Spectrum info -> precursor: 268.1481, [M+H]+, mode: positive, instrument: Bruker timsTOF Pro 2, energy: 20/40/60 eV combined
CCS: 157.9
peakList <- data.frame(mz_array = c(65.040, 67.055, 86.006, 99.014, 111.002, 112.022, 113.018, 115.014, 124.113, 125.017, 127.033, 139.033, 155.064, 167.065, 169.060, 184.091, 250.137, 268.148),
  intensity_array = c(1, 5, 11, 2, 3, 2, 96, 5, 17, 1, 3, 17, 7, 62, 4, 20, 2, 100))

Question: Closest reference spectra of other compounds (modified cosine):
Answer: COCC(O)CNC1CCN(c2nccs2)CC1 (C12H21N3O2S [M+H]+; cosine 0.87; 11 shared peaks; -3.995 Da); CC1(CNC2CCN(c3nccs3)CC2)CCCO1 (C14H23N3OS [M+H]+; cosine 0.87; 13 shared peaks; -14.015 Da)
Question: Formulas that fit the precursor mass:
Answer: C13H21N3OS (+1.1 ppm), C11H26NO2PS (-5.1 ppm), C15H19F2NO (-9.9 ppm); 14 CHNOPSFCl formulas within 10 ppm
Question: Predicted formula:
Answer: C13H21N3OS
Question: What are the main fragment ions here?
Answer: 184.091 C8H14N3S+; 167.065 C8H11N2S+; 139.033 C6H7N2S+; 124.113 C8H14N+; 113.018 C4H5N2S+
Question: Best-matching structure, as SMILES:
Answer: OCC1(CNC2CCN(c3nccs3)CC2)CC1
